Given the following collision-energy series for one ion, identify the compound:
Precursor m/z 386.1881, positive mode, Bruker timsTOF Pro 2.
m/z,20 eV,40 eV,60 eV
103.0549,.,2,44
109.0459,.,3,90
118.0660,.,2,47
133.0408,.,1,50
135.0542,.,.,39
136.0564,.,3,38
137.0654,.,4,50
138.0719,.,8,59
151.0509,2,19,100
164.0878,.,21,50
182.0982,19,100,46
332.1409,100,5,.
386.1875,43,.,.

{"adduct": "[M+H]+", "fragments": "332.1409 C17H19FN3O3+, 182.0982 C10H13FNO+, 164.0878 C10H11FN+, 138.0719 C8H9FN+, 137.0654 C8H8FN+, 136.0564 C8H7FN+, 135.0542 C7H7N2O+, 109.0459 C7H6F+", "formula": "C21H24FN3O3", "smiles": "N(Cc1ccnc(OCC2CC2)c1)C(=O)N1CCOC(c2ccccc2F)C1"}
